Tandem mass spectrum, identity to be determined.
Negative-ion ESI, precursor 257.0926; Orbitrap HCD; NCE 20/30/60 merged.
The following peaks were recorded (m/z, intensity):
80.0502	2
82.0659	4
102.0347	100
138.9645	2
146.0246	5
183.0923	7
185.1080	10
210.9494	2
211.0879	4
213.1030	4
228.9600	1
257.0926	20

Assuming [M-H]-, what neutral mass results? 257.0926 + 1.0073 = 258.0999 Da.
We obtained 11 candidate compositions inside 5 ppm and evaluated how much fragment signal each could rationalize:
C8H15N6O2P +1.8 ppm, 83%
C14H14N2O3 -2.2 ppm, 93%
C7H11FN8O2 +3.8 ppm, 83%
The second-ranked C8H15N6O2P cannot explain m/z 185.1080, whereas C14H14N2O3 assigns it as C12H13N2-.
C14H14N2O3 (-2.2 ppm, RDBE 9) gives the best fit to the product ions.
Assign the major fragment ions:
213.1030 C13H13N2O-, loss of carbon dioxide (CO2)
211.0879 C13H11N2O-, loss of formic acid (or H2O + CO) (CH2O2)
185.1080 C12H13N2-, loss of C2O3
183.0923 C12H11N2-, loss of C2H2O3
146.0246 C8H4NO2-, loss of C6H9NO
102.0347 C7H4N-, loss of C7H9NO3
82.0659 C5H8N-, loss of C9H5NO3
Taken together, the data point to N#Cc1ccc(C(=O)N2CCCCC2C(=O)O)cc1 (C14H14N2O3).
